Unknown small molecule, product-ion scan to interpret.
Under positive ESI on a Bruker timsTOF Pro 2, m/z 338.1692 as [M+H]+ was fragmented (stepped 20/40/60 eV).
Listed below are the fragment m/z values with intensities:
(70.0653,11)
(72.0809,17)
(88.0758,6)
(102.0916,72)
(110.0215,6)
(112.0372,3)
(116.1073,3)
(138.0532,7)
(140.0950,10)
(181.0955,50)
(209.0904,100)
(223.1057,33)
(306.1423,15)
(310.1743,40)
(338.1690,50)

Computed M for [M+H]+: 338.1692 - 1.0073 = 337.1619
Candidate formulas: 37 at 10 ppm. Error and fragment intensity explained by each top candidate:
C14H22F3N3O3 +1.8 ppm, 100%
C12H19N9O3 +2.5 ppm, 100%
C12H27N5O2S2 +3.9 ppm, 99%
C11H23N5O7 +6.5 ppm, 99%
NOTE: C14H22F3N3O3 and C12H19N9O3 tie on coverage -> reporting C14H22F3N3O3 (+1.8 ppm, RDBE 4)
The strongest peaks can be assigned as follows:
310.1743 C13H23F3N3O2+, loss of carbon monoxide (CO)
306.1423 C13H19F3N3O2+, loss of methanol (CH4O)
223.1057 C9H14F3N2O+, loss of C5H9NO2
209.0904 C8H12F3N2O+, loss of C6H11NO2
181.0955 C7H12F3N2+, loss of C7H11NO3
102.0916 C5H12NO+, loss of C9H11F3N2O2
72.0809 C4H10N+, loss of C10H13F3N2O3
Likely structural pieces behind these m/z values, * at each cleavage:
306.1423 *CCN1CCCN(C2CCN(CC(F)(F)F)C2=O)CC1=O
102.0916 *CCN(*)CCOC
Hence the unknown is COCCN1CCCN(C2CCN(CC(F)(F)F)C2=O)CC1=O, corresponding to C14H22F3N3O3.
